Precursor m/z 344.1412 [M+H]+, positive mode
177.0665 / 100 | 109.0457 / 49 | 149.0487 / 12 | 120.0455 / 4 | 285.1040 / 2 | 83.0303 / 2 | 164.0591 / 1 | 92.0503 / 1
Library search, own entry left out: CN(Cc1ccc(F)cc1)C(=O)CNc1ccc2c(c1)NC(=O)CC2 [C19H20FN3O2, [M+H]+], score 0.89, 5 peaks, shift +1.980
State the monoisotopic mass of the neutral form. 343.1332
Which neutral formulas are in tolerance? C11H18FN9OS (+0.1 ppm), C9H20F2N7O3P (+1.7 ppm), C18H18FN3O3 (+2.1 ppm), C12H20F3N3O5 (-4.6 ppm); 60 CHNOPSFCl formulas within 10 ppm
Assigned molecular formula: C18H18FN3O3
Structural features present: amide, aniline nitrogen, benzene ring, aryl fluoride
Propose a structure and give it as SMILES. C(c1ccc(F)cc1)N(C)C(=O)CNc1ccc2oc(=O)n(C)c2c1
Instrument: Bruker timsTOF Pro 2
Collision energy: 40 eV
CCS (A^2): 185.5
